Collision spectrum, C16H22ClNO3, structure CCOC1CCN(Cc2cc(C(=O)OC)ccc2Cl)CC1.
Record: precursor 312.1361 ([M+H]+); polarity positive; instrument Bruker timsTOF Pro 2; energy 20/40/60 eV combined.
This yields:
5 to 30%	89.0390 [C7H5+]
over 30%	125.0158 [C7H6Cl+], 153.0109 [C8H6ClO+], 183.0214 [C9H8ClO2+], 312.1368 [C16H23ClNO3+]
